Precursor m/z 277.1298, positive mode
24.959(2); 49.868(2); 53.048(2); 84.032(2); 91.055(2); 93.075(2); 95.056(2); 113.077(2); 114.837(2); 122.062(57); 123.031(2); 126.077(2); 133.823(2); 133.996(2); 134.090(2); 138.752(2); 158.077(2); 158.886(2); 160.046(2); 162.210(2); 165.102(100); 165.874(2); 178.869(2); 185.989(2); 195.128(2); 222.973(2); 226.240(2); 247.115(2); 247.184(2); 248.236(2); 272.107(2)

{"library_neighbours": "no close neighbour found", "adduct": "[M+H]+", "formula": "C13H16N4O3", "rdbe": "8", "smiles": "Cc1ccc(C(=O)NCCn2cnc(C(=O)O)c2)n1C", "instrument": "Bruker timsTOF Pro 2", "collision_energy": "20/40/60 eV combined", "ccs": "225.0"}
